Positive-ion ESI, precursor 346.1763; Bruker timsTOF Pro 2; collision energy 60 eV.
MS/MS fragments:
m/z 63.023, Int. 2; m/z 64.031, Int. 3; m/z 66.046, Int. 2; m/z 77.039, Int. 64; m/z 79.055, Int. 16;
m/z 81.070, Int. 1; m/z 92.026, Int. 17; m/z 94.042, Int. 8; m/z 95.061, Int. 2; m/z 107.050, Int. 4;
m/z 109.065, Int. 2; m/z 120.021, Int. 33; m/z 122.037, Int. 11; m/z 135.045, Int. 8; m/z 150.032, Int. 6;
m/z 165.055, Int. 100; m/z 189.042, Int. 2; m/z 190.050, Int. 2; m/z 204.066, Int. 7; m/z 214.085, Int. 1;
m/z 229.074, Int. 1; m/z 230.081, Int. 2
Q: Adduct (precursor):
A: [M+H]+
Q: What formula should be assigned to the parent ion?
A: C18H24N3O4+
Q: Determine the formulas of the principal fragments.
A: 165.055 C9H9O3+, 79.055 C6H7+, 77.039 C6H5+
Q: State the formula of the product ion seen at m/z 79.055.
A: C6H7+
Q: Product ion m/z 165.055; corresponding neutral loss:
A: C9H15N3O
Q: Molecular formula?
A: C18H23N3O4
Q: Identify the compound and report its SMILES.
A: COc1cc(CNC2CCCOC2c2cnn(C)c2)cc2c1OCO2
